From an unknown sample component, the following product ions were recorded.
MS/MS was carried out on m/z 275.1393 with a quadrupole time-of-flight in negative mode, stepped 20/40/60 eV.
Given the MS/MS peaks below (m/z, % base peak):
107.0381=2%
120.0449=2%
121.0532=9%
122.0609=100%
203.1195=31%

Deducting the [M-H]- adduct from the precursor gives 275.1393 + 1.0073 = 276.1466 Da.
Of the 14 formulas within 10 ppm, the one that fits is C15H20N2O3 (-3.0 ppm, RDBE 7).
Identify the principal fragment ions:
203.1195 C12H15N2O-, loss of C3H4O2
122.0609 C7H8NO-, loss of C8H11NO2
121.0532 C7H7NO-, loss of C8H12NO2
Formula C15H20N2O3 - structure Cc1ccc(O)c(NC(=O)C2(C3(O)CNC3)CCC2)c1.
